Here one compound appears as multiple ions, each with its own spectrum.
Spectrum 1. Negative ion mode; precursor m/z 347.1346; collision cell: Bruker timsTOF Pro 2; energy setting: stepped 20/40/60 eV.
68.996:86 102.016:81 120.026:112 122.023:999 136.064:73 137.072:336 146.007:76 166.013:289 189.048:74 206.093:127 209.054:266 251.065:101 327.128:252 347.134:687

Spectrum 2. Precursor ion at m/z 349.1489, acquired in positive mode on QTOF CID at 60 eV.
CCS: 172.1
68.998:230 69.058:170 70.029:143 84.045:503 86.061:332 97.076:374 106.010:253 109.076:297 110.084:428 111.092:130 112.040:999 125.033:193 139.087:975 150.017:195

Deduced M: 348.1419 from 347.1346 as [M-H]-; 348.1416 from 349.1489 as [M+H]+.
Neutral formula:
C14H19F3N4O3
Can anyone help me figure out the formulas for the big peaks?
from the [M-H]- precursor, 327.128 C14H17F2N4O3-, 209.054 C7H8F3N2O2-, 166.013 C5H3F3NO2-, 137.072 C7H9N2O-, 122.023 C4H3F3N-
Proposed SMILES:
Cc1n[nH]c(C)c1C1COCCN1C(=O)CC(=O)NCC(F)(F)F
